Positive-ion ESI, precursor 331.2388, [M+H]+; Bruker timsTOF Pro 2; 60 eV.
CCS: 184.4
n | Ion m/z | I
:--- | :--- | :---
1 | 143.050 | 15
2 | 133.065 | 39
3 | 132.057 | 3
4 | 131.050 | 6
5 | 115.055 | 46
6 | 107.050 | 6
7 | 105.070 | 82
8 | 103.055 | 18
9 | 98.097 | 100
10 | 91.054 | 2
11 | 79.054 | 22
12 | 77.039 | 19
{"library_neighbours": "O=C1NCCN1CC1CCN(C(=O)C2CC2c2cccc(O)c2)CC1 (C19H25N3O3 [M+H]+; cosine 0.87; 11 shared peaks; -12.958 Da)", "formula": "C20H30N2O2", "fragments": "115.055 C9H7+, 105.070 C8H9+, 98.097 C6H12N+", "diagnostic_ions": "91.054 = benzyl/tropylium; 77.039 = phenyl", "groups": "amide, phenol, tertiary amine, benzene ring, piperidine", "smiles": "CCN(CC)CC1CCN(C(=O)C2CC2c2cccc(O)c2)CC1"}
